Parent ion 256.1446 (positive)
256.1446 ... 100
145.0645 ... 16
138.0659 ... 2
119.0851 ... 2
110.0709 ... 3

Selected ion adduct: [M+H]+. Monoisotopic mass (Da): 255.1372. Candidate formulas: C7H19ClFN7 (-0.5 ppm), C15H17N3O (+0.6 ppm), C7H21N5O3S (+3.2 ppm), C12H18FN3O2 (-3.8 ppm). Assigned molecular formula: C15H17N3O. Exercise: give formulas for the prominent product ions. 145.0645 C10H9O+. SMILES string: Cc1n[nH]c(C)c1NC(=O)c1ccc2c(c1)CCC2. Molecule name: N-(3,5-dimethyl-1H-pyrazol-4-yl)-2,3-dihydro-1H-indene-5-carboxamide. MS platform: Orbitrap ID-X. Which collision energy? NCE 20.
